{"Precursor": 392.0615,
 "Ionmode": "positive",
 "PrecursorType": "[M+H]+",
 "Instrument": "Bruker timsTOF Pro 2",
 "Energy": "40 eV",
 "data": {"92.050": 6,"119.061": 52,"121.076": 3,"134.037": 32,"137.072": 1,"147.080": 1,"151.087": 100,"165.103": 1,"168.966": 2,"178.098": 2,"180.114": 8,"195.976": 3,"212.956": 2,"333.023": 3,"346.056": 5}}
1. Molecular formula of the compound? C17H18BrN3O3
2. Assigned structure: COCc1ncc2c(n1)CCN(C(C(=O)O)c1cccc(Br)c1)C2
